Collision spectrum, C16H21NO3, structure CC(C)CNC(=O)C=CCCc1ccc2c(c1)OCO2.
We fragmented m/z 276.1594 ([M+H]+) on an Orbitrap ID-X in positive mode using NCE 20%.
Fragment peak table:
57.0699 (3.0)(C4H9+) 74.0964 (6.9)(C4H12N+) 86.0964 (4.4)(C5H12N+) 135.0442 (73.9)(C8H7O2+) 161.0599 (6.6)(C10H9O2+) 175.0756 (2.7)(C11H11O2+) 203.0706 (11.0)(C12H11O3+) 276.1599 (100.0)(C16H22NO3+).
